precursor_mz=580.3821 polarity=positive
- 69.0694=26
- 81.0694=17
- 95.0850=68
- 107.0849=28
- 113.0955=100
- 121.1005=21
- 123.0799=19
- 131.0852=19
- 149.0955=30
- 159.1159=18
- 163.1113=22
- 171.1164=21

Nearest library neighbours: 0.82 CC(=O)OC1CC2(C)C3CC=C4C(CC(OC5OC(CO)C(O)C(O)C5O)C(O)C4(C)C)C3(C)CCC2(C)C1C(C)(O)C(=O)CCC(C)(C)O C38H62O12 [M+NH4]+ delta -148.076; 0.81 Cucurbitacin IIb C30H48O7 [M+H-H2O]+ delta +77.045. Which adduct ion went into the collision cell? [M+NH4]+. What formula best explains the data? C32H50O8. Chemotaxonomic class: Lipids and lipid-like molecules > Steroids and steroid derivatives > Cucurbitacins. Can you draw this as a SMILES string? CC(=O)OC(C)(C)CCC(=O)C(C)(O)C1C(O)CC2(C)C3CC=C4C(CC(O)C(O)C4(C)C)C3(C)C(=O)CC12C. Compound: Cucurbitacin IIa. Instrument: Orbitrap ID-X. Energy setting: 60% (normalized).
